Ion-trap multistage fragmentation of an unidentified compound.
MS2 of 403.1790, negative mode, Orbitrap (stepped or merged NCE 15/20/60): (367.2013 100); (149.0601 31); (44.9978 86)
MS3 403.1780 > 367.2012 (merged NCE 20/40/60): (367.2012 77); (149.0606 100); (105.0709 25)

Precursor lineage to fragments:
C22H28ClN2O3- -(ClH)-> C22H27N2O3-
{"adduct": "[M+Cl]-", "formula": "C22H28N2O3", "class": "Benzoic acids and derivatives", "name": "Methoxyfenozide", "smiles": "COc1cccc(C(=O)NN(C(=O)c2cc(C)cc(C)c2)C(C)(C)C)c1C"}
